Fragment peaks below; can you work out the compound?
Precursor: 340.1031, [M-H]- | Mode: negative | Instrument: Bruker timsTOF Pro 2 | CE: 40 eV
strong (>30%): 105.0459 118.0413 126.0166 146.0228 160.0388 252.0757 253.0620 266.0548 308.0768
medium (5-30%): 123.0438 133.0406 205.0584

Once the [M-H]- adduct is accounted for, M = 340.1031 + 1.0073 = 341.1104 Da.
Formula: C14H14F3N5O2, +1.2 ppm, RDBE 9 (one of 67 candidates at 10 ppm).
How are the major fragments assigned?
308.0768 C13H9F3N5O-, loss of methanol (CH4O)
146.0228 C6H3F3N-, loss of C8H10N4O2
126.0166 C6H2F2N-, loss of C8H11FN4O2
118.0413 C6H4N3-, loss of C8H9F3N2O2
105.0459 C6H5N2-, loss of C8H8F3N3O2
Assign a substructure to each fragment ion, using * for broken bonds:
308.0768 *C1CN(C(=O)c2ccc(C(F)(F)F)cn2)CC1c1c[nH]nn1
146.0228 *c1ccc(C(F)(F)F)cn1
Correct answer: COC1CN(C(=O)c2ccc(C(F)(F)F)cn2)CC1c1c[nH]nn1 with formula C14H14F3N5O2
Positional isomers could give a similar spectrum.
